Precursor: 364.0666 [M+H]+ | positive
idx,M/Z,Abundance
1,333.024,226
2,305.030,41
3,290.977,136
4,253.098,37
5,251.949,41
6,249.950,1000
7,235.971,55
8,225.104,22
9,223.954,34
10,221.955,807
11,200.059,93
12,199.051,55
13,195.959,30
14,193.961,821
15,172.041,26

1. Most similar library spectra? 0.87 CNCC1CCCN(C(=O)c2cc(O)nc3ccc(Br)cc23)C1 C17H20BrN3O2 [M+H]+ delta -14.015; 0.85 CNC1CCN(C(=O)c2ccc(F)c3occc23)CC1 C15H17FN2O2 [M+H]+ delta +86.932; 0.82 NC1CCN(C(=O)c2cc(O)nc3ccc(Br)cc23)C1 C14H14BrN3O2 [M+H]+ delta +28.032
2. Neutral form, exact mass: 363.0582
3. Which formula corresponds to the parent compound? C16H18BrN3O2
4. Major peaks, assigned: 249.950 C10H5BrNO2+; 221.955 C9H5BrNO+; 193.961 C8H5BrN+
5. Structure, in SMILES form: CNC1CCCN(C(=O)c2cc(O)nc3ccc(Br)cc23)C1
6. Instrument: Bruker timsTOF Pro 2
7. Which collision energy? 40 eV
8. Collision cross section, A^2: 181.8
